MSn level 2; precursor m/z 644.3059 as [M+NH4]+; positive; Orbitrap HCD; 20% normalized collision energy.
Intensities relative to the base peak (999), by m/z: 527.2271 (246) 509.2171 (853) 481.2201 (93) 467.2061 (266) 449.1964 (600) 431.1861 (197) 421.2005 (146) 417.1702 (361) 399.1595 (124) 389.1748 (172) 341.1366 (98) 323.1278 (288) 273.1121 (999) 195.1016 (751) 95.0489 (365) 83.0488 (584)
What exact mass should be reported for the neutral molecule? 626.2727. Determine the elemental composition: C34H42O11. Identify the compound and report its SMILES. CC=C(C)C(=O)OC1C2(O)CC3=C4CC(=O)OC(c5ccoc5)C4(C)CCC3C(C)(C2=O)C(C(OC(C)=O)C(=O)OC)C1(C)C.
